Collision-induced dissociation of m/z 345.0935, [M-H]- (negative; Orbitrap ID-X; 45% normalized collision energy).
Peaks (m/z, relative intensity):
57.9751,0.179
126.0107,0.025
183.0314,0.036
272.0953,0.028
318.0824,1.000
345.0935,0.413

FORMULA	C17H19ClN4S
GROUPS	aniline nitrogen, nitrile, benzene ring, aryl chloride
SMILES	c1cc(Cl)cc(NC2=NC(=S)N(CC#N)C23CCC(C)CC3)c1
